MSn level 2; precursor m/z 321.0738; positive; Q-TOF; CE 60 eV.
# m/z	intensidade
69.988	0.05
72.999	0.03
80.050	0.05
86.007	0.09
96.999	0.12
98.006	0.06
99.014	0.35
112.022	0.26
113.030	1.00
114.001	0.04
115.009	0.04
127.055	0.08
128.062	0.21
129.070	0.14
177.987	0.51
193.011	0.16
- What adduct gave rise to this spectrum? [M+H]+
- Key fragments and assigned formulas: 129.070 C10H9+, 128.062 C10H8+, 113.030 C5H7NS+, 112.022 C5H6NS+, 99.014 C4H5NS+
- Assigned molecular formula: C15H16N2O2S2
- Any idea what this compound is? 11-[(2-ethyl-1,3-thiazol-5-yl)sulfonyl]-11-azatricyclo[6.2.1.0,2,7]undeca-2,4,6-triene
- SMILES: CCc1ncc(S(=O)(=O)N2C3CCC2c2ccccc23)s1
